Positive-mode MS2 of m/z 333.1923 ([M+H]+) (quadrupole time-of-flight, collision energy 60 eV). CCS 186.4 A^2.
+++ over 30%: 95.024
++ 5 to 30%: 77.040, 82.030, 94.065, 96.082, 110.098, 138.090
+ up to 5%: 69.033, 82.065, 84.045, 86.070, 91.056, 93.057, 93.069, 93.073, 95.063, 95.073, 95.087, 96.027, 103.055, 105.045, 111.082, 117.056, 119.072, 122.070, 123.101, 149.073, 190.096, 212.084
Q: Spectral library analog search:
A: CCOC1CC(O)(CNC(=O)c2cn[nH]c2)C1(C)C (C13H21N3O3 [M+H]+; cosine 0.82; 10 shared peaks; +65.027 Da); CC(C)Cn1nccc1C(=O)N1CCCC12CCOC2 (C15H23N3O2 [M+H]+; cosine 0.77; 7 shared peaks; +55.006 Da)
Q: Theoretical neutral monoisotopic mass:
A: 332.1848
Q: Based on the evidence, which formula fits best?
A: C17H24N4O3
Q: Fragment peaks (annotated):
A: 110.098 C7H12N+; 95.024 C4H3N2O+; 77.040 C6H5+
Q: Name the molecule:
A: N-[(2S,3R)-2-cyclopropyl-6-oxopiperidin-3-yl]-1-(oxan-4-yl)-1H-pyrazole-5-carboxamide
Q: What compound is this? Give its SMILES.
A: O=C1CCC(NC(=O)c2ccnn2C2CCOCC2)C(C2CC2)N1
